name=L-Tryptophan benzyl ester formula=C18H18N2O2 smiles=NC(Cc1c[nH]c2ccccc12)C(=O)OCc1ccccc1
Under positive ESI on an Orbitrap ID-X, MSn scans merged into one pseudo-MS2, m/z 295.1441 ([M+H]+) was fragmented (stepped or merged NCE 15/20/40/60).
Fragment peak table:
-----
65.0384 | 168
77.0385 | 40
91.0540 | 999
95.0490 | 26
103.0541 | 29
130.0650 | 131
132.0806 | 25
146.0599 | 23
156.0806 | 22
188.0706 | 24
189.0698 | 35
216.0808 | 24
217.0886 | 67
218.0965 | 114
232.1122 | 21
236.1071 | 91
278.1175 | 627
295.1442 | 37
-----
